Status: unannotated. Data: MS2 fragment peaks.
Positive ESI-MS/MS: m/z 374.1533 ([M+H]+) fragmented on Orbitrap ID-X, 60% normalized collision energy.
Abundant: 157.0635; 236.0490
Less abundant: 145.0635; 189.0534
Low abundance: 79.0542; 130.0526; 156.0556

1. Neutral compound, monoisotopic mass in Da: 373.1460
2. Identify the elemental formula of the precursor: C19H24N3O3S+
3. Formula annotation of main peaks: 236.0490 C10H10N3O2S+; 145.0635 C8H7N3+; 130.0526 C8H6N2+; 79.0542 C6H7+
4. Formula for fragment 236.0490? C10H10N3O2S+
5. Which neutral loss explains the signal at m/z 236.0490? C9H14O
6. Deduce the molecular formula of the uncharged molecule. C19H23N3O3S
7. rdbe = 10
8. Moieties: aniline nitrogen, benzene ring, pyrimidine
9. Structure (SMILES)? CS(=O)(=O)c1ccc2ncnc(N3CC4(CCOCC4)C3C3CC3)c2c1
